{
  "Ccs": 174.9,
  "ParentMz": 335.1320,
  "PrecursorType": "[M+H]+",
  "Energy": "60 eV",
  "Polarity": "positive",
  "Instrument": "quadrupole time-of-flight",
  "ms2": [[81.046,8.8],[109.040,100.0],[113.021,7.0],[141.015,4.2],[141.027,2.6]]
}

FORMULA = C16H16F2N4O2
SMILES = O=C(c1cn(C)cn1)N1CCN(C(=O)c2ccc(F)c(F)c2)CC1
